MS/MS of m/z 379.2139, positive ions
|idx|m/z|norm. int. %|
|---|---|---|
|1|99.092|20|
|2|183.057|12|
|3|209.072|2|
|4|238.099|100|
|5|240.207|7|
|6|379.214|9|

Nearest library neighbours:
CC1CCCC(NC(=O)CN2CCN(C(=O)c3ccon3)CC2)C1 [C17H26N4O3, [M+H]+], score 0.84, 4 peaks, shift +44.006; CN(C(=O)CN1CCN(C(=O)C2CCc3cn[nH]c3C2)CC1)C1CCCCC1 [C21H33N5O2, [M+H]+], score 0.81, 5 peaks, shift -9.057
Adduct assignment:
[M+H]+
Neutral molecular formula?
C19H27FN4O3
Molecular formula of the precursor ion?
C19H28FN4O3+
Assign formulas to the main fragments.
238.099 C11H13FN3O2+, 183.057 C8H8FN2O2+, 99.092 C5H11N2+
Connectivity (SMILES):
C1CC(NC(=O)CN2CCN(C(=O)c3cc(F)c[nH]c3=O)CC2)CCC1C
MS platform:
Orbitrap ID-X
CE:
30% (normalized)
